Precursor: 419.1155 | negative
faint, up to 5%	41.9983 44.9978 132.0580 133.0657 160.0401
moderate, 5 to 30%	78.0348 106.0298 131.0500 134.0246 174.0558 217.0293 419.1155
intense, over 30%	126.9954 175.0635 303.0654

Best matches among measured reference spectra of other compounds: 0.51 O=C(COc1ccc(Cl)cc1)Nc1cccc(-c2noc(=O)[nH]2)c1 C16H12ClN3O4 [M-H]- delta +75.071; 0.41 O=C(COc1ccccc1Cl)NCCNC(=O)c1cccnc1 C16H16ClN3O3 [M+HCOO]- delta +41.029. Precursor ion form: [M-H]-. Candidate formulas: C12H23F2N4O8P (+1.5 ppm), C12H21ClF4N8S (-1.6 ppm), C11H19F3N6O8 (+2.7 ppm), C24H21ClN2O3 (-3.1 ppm), C17H20F4N4O2S (-3.6 ppm); 113 CHNOPSFCl formulas within 5 ppm. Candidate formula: C24H21ClN2O3. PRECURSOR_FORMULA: C24H20ClN2O3-. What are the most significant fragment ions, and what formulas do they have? 303.0654 C16H14ClNO3-; 174.0558 C10H8NO2-; 134.0246 C7H4NO2-; 131.0500 C9H7O-; 126.9954 C6H4ClO-. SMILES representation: CC(C)(Oc1ccc(Cl)cc1)C(=O)Nc1ccc(OCc2ccc(C#N)cc2)cc1. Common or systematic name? AMPK activator 4. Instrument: Orbitrap ID-X, MSn scans merged into one pseudo-MS2. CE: merged NCE 15/20/40/60.
